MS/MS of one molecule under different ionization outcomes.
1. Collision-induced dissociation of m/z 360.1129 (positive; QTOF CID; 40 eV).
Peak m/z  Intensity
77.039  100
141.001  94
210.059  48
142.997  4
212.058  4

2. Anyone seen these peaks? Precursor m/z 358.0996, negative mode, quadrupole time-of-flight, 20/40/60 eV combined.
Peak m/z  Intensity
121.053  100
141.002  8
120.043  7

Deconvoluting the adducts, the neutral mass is 359.1056 from 360.1129 as [M+H]+; 359.1069 from 358.0996 as [M-H]-.
Formula: C16H17N5O3S. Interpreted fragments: from the [M-H]- precursor, 141.002 C6H5O2S-; 121.053 C5H5N4-. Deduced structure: [nH]1nc(-c2noc(C3CCCN3S(=O)(=O)c3ccccc3)n2)cc1C.
